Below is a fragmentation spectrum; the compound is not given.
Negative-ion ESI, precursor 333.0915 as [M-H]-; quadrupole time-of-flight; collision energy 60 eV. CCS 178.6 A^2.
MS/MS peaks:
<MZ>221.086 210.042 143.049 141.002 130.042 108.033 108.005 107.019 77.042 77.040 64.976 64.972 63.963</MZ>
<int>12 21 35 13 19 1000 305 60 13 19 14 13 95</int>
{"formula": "C16H18N2O4S", "smiles": "CCCS(=O)(=O)c1ccccc1C(=O)Nc1ccc(OC)nc1", "name": "N-(6-methoxypyridin-3-yl)-2-(propane-1-sulfonyl)benzamide"}
